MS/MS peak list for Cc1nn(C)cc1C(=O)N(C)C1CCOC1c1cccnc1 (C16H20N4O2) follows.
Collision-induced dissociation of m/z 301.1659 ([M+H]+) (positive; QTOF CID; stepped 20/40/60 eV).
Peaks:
Major [over 30%]: 123.056 [C6H7N2O+] 148.076 [C9H10NO+] 301.167 [C16H21N4O2+]
Moderate [5 to 30%]: 80.051 [C5H6N+] 130.066 [C9H8N+] 131.051 [C9H7O+]
Minor [up to 5%]: 103.055 [C8H7+] 121.066 [C8H9O+]
